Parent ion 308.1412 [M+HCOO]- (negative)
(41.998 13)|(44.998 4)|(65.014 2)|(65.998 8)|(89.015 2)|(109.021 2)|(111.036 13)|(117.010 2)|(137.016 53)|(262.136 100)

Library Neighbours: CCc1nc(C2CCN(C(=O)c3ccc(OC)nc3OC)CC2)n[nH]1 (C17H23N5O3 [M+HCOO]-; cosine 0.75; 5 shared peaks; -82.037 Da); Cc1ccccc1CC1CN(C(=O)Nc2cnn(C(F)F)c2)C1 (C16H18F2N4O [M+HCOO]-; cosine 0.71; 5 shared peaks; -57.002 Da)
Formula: C14H18FN3O
Fragments: 262.136 C14H17FN3O-; 137.016 C6H2FN2O-; 111.036 C5H4FN2-; 65.998 C3NO-; 41.998 CNO-
Neutral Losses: CH2O2 (formic acid from the adduct) to 262.136
Smiles: c1(F)ccc(NC(=O)N2CC3CCCC(C3)C2)cn1
Instrument: Orbitrap ID-X, MSn scans merged into one pseudo-MS2
Collision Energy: NCE 15/20/40/60 merged
